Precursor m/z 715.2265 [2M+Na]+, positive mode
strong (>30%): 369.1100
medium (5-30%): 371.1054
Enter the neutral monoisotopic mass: 346.1197. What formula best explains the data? C17H19ClN4O2. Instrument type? Bruker timsTOF Pro 2. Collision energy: 40 eV. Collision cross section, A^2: 260.2.
